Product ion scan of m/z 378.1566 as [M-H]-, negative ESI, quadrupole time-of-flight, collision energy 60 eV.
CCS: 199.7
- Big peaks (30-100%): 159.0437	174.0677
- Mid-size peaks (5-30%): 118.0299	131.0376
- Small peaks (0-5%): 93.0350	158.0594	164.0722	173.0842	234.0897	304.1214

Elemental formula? C20H21N5O3. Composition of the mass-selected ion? C20H20N5O3-. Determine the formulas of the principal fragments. 174.0677 C9H8N3O-; 173.0842 C9H9N4-; 118.0299 C7H4NO-. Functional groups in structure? amide; benzene ring. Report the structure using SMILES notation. CCNC(=O)c1cccc(NC(=O)COc2ccc(-c3ncnn3C)cc2)c1.
